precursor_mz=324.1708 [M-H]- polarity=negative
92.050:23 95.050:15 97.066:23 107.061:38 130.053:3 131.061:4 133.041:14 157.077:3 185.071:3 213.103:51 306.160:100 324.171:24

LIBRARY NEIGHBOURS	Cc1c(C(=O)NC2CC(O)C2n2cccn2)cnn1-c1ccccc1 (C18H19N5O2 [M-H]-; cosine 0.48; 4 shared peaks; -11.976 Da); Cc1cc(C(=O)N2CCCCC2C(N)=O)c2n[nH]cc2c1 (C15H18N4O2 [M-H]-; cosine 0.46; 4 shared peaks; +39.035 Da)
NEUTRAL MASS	325.1790
FORMULA	C19H23N3O2
SMILES	Nc1ccccc1NC(=O)CCCCCC(=O)Nc1ccccc1
INSTRUMENT	Orbitrap ID-X
COLLISION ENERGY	merged NCE 20/30/60
